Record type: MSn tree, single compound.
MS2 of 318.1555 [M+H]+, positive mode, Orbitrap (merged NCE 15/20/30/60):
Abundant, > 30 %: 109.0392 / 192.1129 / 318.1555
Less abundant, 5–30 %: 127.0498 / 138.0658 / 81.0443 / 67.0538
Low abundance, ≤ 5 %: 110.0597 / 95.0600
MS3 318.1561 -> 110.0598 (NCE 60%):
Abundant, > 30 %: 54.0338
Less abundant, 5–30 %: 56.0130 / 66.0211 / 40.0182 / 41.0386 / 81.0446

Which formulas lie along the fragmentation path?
C15H20N5O3+ -(C9H12N4O2)-> C6H8NO+
Formula	C15H19N5O3
Smiles	COc1cnc(OC2CCN(C(=O)c3cncn3C)CC2)nc1
